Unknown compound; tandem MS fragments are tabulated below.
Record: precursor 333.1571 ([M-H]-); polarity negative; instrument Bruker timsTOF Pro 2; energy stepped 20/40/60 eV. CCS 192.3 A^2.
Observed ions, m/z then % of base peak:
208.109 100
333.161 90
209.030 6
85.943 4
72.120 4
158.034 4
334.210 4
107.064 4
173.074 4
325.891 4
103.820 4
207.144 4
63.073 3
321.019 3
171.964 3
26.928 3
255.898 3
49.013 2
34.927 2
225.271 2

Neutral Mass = 334.1641
Precursor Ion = C16H21N4O4-
Fragments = 173.074 C10H9N2O-, 107.064 C6H7N2-
Formula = C16H22N4O4
Rdbe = 8
Groups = amide, methoxy, pyrazole
Smiles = O(C)Cc1nocc1CNC(=O)c1c2c(nn1C)C(C)OC(C)C2
